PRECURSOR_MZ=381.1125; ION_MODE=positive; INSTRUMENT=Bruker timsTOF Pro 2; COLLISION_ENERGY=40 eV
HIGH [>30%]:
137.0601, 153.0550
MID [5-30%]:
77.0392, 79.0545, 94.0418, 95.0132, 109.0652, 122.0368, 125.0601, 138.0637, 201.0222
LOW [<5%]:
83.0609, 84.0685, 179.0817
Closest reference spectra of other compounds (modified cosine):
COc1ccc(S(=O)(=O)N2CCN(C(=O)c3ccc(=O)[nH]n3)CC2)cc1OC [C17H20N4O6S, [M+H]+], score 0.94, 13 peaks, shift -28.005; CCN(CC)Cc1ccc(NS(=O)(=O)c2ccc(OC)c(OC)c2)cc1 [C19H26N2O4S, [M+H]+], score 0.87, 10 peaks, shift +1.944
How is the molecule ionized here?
[M+H]+
Neutral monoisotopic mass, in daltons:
380.1042
Formula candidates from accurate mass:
C18H16N6O2S (-0.8 ppm), C17H20N2O6S (+2.7 ppm), C10H20F3N4O6P (-5.3 ppm), C13H22ClFN6S2 (+8.5 ppm); 160 CHNOPSFCl formulas within 10 ppm
Which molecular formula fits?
C17H20N2O6S
Assign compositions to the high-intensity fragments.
137.0601 C8H9O2+; 122.0368 C7H6O2+; 95.0132 C5H3O2+
Output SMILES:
COc1ccc(S(=O)(=O)N2CCN(C(=O)c3ccco3)CC2)cc1OC
